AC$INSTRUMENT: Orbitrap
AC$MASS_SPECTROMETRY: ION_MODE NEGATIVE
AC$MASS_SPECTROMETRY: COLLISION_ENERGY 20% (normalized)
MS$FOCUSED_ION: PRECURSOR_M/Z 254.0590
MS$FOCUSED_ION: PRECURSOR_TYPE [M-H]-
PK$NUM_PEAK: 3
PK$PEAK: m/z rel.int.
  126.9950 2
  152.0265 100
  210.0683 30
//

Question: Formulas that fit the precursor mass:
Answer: C12H14ClNO3 (+0.2 ppm), C10H16ClF2NS (+1.1 ppm), C6H15ClN5O2P (+4.3 ppm); 13 CHNOPSFCl formulas within 5 ppm
Question: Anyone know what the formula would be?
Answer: C12H14ClNO3
Question: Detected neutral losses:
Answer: CO2 (carbon dioxide) to 210.0683
Question: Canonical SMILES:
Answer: O=C(O)C(c1ccc(Cl)cc1)N1CCOCC1
